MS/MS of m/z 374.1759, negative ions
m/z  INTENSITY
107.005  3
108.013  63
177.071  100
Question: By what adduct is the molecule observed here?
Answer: [M-H]-
Question: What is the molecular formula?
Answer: C16H29N3O5S
Question: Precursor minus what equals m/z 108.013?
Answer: C14H22N2O3
Question: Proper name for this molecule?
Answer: N-{1,9-dioxaspiro[5.5]undecan-4-yl}-3-(ethylsulfamoyl)pyrrolidine-1-carboxamide
Question: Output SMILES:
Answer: CCNS(=O)(=O)C1CCN(C(=O)NC2CCOC3(CCOCC3)C2)C1
Question: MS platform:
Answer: Bruker timsTOF Pro 2
Question: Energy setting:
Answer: 40 eV
Question: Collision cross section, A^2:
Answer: 187.6
